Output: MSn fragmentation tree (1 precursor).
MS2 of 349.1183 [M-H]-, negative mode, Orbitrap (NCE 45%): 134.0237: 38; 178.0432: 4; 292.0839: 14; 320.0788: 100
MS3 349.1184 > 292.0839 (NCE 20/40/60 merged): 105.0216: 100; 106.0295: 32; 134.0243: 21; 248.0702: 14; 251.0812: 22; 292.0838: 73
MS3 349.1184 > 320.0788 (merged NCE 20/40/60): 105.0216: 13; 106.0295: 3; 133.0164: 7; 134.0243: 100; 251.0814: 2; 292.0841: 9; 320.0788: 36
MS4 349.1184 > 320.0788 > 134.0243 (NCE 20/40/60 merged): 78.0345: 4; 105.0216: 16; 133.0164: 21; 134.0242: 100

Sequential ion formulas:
C20H17N2O4- -(C3H5O)-> C17H12N2O3-
C20H17N2O4- -(C2H5)-> C18H12N2O4-
- MolecularFormula: C20H18N2O4
- Deduced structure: CCOc1cccc(-c2nc3c(c(=O)[nH]2)Cc2cccc(C)c2O3)c1O
